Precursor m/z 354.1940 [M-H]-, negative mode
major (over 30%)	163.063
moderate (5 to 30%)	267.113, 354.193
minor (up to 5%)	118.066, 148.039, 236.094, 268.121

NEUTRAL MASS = 355.2008
CANDIDATE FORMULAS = C19H25N5O2 (+1.3 ppm), C18H30ClN3O2 (-3.9 ppm), C11H30ClN9S (-5.8 ppm), C17H35Cl2NO2 (-9.0 ppm); 33 CHNOPSFCl formulas within 10 ppm
FORMULA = C19H25N5O2
FRAGMENTS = 268.121 C14H14N5O-; 163.063 C7H7N4O-
RDBE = 10
SMILES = CCC(C)(O)CN(Cc1ccccc1)c1cc(COC)nc2ncnn12
INSTRUMENT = Bruker timsTOF Pro 2
COLLISION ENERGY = 20 eV
CCS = 188.9
